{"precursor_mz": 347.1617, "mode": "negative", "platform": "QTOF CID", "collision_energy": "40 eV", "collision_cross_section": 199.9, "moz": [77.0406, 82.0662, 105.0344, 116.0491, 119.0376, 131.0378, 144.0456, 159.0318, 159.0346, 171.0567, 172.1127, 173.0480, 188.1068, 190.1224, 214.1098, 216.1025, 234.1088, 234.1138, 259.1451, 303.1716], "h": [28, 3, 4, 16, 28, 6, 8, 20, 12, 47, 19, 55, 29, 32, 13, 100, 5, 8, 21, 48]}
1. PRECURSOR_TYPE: [M-H]-
2. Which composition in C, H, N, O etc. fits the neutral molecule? C18H24N2O5
3. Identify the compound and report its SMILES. CC(C)CC(NC(=O)c1ccc(C(=O)O)cc1)C(=O)N1CCOCC1
